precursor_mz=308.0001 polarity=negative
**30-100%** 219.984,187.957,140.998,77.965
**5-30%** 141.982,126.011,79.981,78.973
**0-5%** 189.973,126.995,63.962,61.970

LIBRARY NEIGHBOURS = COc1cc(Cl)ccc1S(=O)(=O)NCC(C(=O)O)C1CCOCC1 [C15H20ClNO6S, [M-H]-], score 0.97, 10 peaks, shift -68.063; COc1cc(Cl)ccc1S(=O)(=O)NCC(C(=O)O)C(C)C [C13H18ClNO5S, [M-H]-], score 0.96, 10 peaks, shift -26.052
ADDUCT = [M-H]-
FORMULA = C10H12ClNO6S
SMILES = O=C(O)C(O)CNS(=O)(=O)c1ccc(Cl)cc1OC
INSTRUMENT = Orbitrap ID-X
COLLISION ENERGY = NCE 60%
